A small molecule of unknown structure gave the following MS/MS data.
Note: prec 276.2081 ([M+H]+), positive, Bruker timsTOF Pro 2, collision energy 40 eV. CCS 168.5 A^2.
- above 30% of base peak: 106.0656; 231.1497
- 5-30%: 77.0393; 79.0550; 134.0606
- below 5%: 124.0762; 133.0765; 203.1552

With [M+H]+ as the ion type, we get M = 276.2081 - 1.0073 = 275.2008.
With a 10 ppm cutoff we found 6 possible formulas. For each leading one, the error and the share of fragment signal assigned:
C13H26FN3O2 -0.3 ppm, 0%
C14H30NO2P -2.2 ppm, 6%
C15H30ClNO -2.8 ppm, 0%
C16H25N3O +3.9 ppm, 94%
C9H22FN9 +9.5 ppm, 0%
The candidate C16H25N3O wins on explained fragment intensity; error +3.9 ppm, RDBE 6.
Peak-by-peak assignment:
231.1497 C14H19N2O+, loss of dimethylamine or ethylamine (C2H7N)
134.0606 C8H8NO+, loss of C8H18N2
124.0762 C7H10NO+, loss of C9H16N2
106.0656 C7H8N+, loss of C9H18N2O
79.0550 C6H7+, loss of C10H19N3O
77.0393 C6H5+, loss of C10H21N3O
Likely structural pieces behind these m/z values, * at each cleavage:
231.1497 *CC1CCCCN1C(=O)c1ccc(C)c(C)n1
134.0606 *C(=O)c1ccc(C)c(C)n1
124.0762 *CC1CCCCN1C(*)=O
106.0656 *c1ccc(C)c(C)n1
The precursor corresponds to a C16H25N3O species with structure CN(C)CC1CCCCN1C(=O)c1ccc(C)c(C)n1.
